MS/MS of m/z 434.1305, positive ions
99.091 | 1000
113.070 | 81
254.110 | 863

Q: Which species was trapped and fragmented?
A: [M+H]+
Q: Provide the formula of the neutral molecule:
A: C19H18ClF2N7O
Q: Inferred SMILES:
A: c1ccc(F)c(NC(=O)N2CCN(Cc3nnnn3-c3ccc(Cl)cc3)CC2)c1F
Q: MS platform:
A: Orbitrap ID-X
Q: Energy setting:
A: NCE 30%
